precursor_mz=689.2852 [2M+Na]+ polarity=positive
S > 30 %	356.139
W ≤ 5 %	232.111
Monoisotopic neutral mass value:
333.1477
Which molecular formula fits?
C20H19N3O2
The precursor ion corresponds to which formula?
C40H38N6NaO4+
Compound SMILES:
Cc1cc(NC(=O)N2Cc3ccccc3C(c3ccccc3)C2)no1
MS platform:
Bruker timsTOF Pro 2
Energy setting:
20/40/60 eV combined
Collision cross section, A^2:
257.1
